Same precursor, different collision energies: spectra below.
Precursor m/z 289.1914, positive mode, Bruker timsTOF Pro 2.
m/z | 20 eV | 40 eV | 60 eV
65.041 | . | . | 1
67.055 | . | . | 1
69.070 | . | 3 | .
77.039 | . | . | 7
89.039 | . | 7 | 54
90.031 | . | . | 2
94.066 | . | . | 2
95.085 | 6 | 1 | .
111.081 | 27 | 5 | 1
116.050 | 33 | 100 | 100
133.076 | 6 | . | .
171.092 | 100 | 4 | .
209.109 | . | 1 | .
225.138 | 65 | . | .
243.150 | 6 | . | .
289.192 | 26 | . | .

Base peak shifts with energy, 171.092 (C11H11N2+) first, then 116.050 (C8H6N+) at the top of the ramp.
Anyone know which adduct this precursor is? [M+H]+. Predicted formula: C17H24N2O2. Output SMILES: CCOC1CC(O)(CNCc2ccc(C#N)cc2)C1(C)C. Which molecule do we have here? 4-({[(3-ethoxy-1-hydroxy-2,2-dimethylcyclobutyl)methyl]amino}methyl)benzonitrile.
